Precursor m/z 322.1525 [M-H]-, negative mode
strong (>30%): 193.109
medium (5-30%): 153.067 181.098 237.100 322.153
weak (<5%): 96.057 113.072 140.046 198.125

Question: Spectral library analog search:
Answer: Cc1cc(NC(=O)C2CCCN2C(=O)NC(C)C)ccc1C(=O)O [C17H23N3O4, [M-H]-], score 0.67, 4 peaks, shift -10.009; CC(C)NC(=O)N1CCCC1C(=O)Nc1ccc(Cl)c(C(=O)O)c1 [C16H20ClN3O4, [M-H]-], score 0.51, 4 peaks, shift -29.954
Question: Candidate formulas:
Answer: C14H21N5O4 (+1.3 ppm), C17H20F3N3 (-3.6 ppm), C13H25NO8 (+5.4 ppm), C12H20F3N5O2 (+8.9 ppm), C11H25N5O4S (-9.1 ppm); 26 CHNOPSFCl formulas within 10 ppm
Question: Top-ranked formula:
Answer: C14H21N5O4
Question: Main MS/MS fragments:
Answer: 237.100 C10H13N4O3-, 193.109 C9H13N4O-, 181.098 C9H13N2O2-, 153.067 C7H9N2O2-, 113.072 C5H9N2O-
Question: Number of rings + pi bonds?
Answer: 7
Question: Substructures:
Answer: carboxylic acid, amide, urea, pyrrolidine, pyrazole
Question: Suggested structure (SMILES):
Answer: CC(C)NC(=O)N1CCCC1C(=O)Nc1ccn(CC(=O)O)n1
Question: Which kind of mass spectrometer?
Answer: Bruker timsTOF Pro 2
Question: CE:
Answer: 20 eV
Question: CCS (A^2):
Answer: 170.9
